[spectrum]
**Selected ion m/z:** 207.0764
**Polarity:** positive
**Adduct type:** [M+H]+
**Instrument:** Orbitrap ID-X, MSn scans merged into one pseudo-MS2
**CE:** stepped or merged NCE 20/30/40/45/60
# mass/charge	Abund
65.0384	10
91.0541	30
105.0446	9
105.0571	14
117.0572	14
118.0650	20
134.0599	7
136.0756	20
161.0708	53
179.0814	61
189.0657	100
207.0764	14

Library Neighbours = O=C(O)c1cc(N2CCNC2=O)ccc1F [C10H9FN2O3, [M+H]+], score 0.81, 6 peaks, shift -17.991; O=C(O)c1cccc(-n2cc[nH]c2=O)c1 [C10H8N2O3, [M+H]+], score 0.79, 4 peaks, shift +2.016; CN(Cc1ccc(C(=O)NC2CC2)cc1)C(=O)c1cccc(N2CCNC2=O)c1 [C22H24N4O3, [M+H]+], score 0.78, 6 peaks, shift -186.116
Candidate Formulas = C10H10N2O3 (-0.1 ppm), C8H12F2N2S (+1.0 ppm), C5H11ClN6O (+4.1 ppm)
Formula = C10H10N2O3
Smiles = O=C(O)c1cccc(N2CCNC2=O)c1
Name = 3-(2-oxoimidazolidin-1-yl)benzoic acid
